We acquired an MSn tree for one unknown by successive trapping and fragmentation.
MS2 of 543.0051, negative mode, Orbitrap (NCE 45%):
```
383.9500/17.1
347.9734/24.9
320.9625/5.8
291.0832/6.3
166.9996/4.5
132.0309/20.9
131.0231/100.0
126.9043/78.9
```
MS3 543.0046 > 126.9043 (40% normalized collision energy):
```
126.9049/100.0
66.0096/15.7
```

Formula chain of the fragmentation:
C18H17ClIN6O4- -(C18H17ClN6O4)-> I-
Ion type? [M-H]-. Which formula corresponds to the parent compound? C18H18ClIN6O4. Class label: Nucleosides, nucleotides, and analogues > Purine nucleosides. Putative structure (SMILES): CNC(=O)C1OC(n2cnc3c(NCc4cccc(I)c4)nc(Cl)nc32)C(O)C1O. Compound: 2-Cl-IB-Meca.
